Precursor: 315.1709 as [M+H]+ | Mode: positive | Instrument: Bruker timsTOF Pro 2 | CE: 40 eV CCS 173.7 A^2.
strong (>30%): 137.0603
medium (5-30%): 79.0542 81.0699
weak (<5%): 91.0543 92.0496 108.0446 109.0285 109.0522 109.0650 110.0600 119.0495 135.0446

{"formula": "C18H22N2O3", "rdbe": "9", "smiles": "CC(C)c1occc1C(=O)N1CCC(OCc2ccncc2)C1"}
